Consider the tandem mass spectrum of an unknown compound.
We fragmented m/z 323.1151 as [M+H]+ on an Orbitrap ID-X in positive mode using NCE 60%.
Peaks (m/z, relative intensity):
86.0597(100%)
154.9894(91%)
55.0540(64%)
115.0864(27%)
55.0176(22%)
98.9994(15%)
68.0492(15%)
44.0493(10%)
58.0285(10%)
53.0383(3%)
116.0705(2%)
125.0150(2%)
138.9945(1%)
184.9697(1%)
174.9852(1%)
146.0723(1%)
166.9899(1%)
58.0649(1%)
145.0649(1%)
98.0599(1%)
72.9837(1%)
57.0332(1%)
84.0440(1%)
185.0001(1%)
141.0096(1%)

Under [M+H]+, neutral M equals 323.1151 - 1.0073 = 322.1078 Da.
Against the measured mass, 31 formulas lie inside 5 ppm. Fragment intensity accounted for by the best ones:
C15H19N2O4P -1.3 ppm, 99%
C10H20ClN6O2P +1.4 ppm, 99%
C16H19ClN2O3 -1.9 ppm, 99%
C11H16F2N4O5 -3.3 ppm, 99%
Coverage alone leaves C16H19ClN2O3 and C15H19N2O4P tied. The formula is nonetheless C16H19ClN2O3 (-1.9 ppm, RDBE 8).
My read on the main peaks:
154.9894 C7H4ClO2+, loss of C9H16N2O
115.0864 C5H11N2O+, loss of C11H9ClO2
98.9994 C5H4Cl+, loss of C11H16N2O3
86.0597 C4H8NO+, loss of C12H12ClNO2
68.0492 C4H6N+, loss of C12H14ClNO3
58.0285 C2H4NO+, loss of C14H16ClNO2
55.0540 C4H7+, loss of C12H13ClN2O3
55.0176 C3H3O+, loss of C13H17ClN2O2
44.0493 C2H6N+, loss of C14H14ClNO3
Substructure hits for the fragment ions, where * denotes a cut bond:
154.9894 *Oc1cccc(Cl)c1C(*)=O
115.0864 *N1CC(C(=O)NC)C1
58.0285 *C(=O)NC
55.0540 *CC1CC1
Assigned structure CNC(=O)C1CN(C(=O)c2c(Cl)cccc2OCC2CC2)C1; molecular formula C16H19ClN2O3.
